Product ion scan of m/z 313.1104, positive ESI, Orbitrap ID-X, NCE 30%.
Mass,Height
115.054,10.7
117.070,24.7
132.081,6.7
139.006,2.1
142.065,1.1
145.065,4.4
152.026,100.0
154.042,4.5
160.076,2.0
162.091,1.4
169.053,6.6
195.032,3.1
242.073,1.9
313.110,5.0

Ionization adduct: [M+H]+
Computed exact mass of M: 312.1029
Possible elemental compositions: C11H16F4N4S (-0.2 ppm), C18H17ClN2O (+0.6 ppm), C13H22F2O2S2 (+0.6 ppm), C16H21FOS2 (+4.3 ppm); 26 CHNOPSFCl formulas within 5 ppm
Candidate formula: C18H17ClN2O
Structural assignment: CC(=NNC(=O)C1CC1c1ccccc1)c1ccccc1Cl
